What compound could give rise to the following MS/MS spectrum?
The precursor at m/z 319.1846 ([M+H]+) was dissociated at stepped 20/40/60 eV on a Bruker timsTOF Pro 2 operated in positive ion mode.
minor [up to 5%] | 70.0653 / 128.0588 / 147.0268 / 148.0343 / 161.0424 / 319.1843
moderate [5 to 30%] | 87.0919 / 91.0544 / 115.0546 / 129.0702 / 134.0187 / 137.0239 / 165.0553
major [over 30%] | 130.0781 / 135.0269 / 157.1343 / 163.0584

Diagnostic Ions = 91.0544 = benzyl/tropylium; 70.0653 = pyrrolinium (proline/pyrrolidine immonium)
Formula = C18H26N2OS
Rdbe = 7
Groups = amide; secondary amine; thioether; benzene ring; pyrrolidine
Smiles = CC(C)C(=O)N1CCC(NC2CCCSc3ccccc32)C1
